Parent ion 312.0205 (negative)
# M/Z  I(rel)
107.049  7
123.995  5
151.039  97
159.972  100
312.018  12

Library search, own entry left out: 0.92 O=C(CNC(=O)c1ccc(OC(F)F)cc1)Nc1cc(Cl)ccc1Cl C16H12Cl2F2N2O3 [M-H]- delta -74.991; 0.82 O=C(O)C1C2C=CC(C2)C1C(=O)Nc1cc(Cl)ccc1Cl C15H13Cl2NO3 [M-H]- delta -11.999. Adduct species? [M-H]-. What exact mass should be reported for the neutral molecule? 313.0272. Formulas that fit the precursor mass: C7H13Cl2N7OS (-0.5 ppm), C15H8ClF4N (-1.2 ppm), C14H13Cl2NO3 (+1.7 ppm), C9H6F2N7O2P (-3.5 ppm), C8H14Cl2N5O2P (+5.0 ppm); 38 CHNOPSFCl formulas within 5 ppm. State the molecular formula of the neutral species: C14H13Cl2NO3. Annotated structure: O=C(O)C1CC=CCC1C(=O)Nc1cc(Cl)ccc1Cl. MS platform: Orbitrap ID-X. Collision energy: NCE 15/20/60 merged.
